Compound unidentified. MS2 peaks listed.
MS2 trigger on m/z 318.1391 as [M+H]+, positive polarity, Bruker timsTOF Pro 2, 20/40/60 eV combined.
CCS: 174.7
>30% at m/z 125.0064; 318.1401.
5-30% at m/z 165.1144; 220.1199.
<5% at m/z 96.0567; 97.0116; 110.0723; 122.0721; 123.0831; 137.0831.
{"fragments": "220.1199 C10H14N5O+; 165.1144 C8H13N4+; 125.0064 C6H5OS+", "formula": "C15H19N5OS", "rdbe": "9", "smiles": "Cc1ccc(C(=O)N2CC(N3CCn4c(C)nnc4C3)C2)s1"}
